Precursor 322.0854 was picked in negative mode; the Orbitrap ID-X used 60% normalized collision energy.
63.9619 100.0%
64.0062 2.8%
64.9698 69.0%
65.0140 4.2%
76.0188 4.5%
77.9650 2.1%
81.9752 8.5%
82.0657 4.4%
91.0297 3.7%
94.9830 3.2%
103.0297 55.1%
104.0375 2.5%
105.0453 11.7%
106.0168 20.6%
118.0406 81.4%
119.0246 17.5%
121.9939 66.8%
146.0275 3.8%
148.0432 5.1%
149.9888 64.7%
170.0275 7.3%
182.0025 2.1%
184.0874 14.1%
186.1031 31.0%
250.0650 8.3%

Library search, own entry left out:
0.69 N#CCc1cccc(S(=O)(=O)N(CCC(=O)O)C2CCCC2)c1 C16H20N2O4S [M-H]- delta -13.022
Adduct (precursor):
[M-H]-
Monoisotopic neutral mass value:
323.0940
Candidate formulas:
C11H15F2N3O6 (-0.7 ppm), C12H19FNO6P (-2.2 ppm), C14H17N3O4S (-4.0 ppm); 32 CHNOPSFCl formulas within 5 ppm
Anyone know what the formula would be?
C14H17N3O4S
Q: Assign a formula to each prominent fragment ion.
149.9888 C6H2N2OS-, 121.9939 C5H2N2S-, 103.0297 C6H3N2-, 64.9698 HO2S-, 63.9619 O2S-
What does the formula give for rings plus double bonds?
8
Structural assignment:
N#Cc1cncc(S(=O)(=O)N(CCC(=O)O)C2CCCC2)c1
